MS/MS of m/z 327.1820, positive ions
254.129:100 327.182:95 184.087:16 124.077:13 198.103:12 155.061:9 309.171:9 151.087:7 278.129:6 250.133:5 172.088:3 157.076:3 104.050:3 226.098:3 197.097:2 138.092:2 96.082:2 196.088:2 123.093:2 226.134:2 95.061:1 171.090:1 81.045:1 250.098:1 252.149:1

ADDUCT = [M+H]+
NEUTRAL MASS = 326.1743
FORMULA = C18H22N4O2
PRECURSOR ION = C18H23N4O2+
FRAGMENTS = 254.129 C15H16N3O+; 184.087 C11H10N3+; 124.077 C7H10NO+
RDBE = 10
SMILES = C1CN(c2ccnc(-c3ccccc3)n2)CC(O)(CC(=O)NC)C1
INSTRUMENT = Bruker timsTOF Pro 2
COLLISION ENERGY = 20/40/60 eV combined
CCS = 180.6
